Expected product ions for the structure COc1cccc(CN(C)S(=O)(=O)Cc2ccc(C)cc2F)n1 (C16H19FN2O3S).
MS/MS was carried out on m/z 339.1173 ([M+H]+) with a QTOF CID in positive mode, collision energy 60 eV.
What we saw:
123.061,100 103.055,39 77.040,29 97.046,6 122.059,4 102.047,3 121.046,2
